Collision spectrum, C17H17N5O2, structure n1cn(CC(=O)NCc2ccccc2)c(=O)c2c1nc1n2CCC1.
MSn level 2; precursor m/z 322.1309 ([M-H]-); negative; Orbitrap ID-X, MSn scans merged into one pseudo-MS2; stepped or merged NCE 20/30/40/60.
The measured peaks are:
41.9984[23] CNO- / 64.0066[5] / 65.0144[7] / 118.0411[3] / 120.0203[4] / 132.0567[3] / 134.0359[34] / 147.0312[68] C6H3N4O- / 161.0467[51] C7H5N4O- / 175.0624[100] C8H7N4O- / 189.0779[71] C9H9N4O- / 322.1320[14] C17H16N5O2-
